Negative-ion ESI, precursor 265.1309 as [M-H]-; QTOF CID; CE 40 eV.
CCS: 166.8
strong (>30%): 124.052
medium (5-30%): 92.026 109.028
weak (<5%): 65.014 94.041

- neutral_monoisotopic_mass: 266.1379
- Possible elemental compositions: C12H18N4O3 (+1.1 ppm), C12H26O2S2 (+2.8 ppm), C9H19FN4O4 (-3.2 ppm), C10H15FN8 (-8.2 ppm); 11 CHNOPSFCl formulas within 10 ppm
- Provide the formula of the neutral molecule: C12H18N4O3
- Identify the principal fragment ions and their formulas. 124.052 C5H6N3O-; 109.028 C6H5O2-; 94.041 C4H4N3-; 92.026 C4H2N3-
- What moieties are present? methoxy; urea; pyrimidine
- Output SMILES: C1CC(CNC(=O)Nc2ccnc(OC)n2)CCO1
- What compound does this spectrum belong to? 3-(2-methoxypyrimidin-4-yl)-1-[(oxan-4-yl)methyl]urea
